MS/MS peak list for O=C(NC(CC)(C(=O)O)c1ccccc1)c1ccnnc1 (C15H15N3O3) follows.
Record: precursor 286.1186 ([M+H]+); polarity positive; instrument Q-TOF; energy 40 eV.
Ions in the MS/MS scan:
# less abundant, 5-30%
79.0538,81.0444,91.0540,107.0239,107.0493,109.0401,117.0706,135.0564,144.0805,172.0761,211.0738
# abundant, >30%
124.0510
Collision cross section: 170.7
